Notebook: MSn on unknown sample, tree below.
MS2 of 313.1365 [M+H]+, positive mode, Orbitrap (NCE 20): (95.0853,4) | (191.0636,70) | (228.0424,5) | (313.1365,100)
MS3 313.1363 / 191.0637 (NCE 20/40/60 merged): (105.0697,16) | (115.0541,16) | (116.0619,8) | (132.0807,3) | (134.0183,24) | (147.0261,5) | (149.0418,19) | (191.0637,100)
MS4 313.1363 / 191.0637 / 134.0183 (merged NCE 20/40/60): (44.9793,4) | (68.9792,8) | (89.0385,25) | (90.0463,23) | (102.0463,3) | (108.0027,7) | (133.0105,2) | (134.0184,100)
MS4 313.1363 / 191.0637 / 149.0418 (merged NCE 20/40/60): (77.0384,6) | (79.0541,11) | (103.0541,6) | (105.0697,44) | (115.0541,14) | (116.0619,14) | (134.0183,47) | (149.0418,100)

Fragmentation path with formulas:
C18H21N2OS+, minus C8H10O gives C10H11N2S+, minus CH2N2 gives C9H9S+
{"formula": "C18H20N2OS", "smiles": "Cc1sc(NC(=O)C2CC3CCC2C3)nc1-c1ccccc1"}
